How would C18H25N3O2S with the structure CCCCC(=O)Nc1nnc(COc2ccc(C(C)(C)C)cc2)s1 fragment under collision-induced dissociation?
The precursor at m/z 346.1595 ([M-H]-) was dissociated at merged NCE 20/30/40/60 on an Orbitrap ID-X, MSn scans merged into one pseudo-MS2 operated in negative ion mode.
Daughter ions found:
> 57.9756 21
> 113.0053 5 (C3H3N3S-)
> 125.0719 19
> 133.0659 7
> 149.0969 100
> 182.0533 6 (C8H10N2OS-)
> 232.0688 9 (C12H12N2OS-)
> 249.0716 7
> 262.1018 37
> 280.0699 5
> 300.0757 15
> 346.1584 25
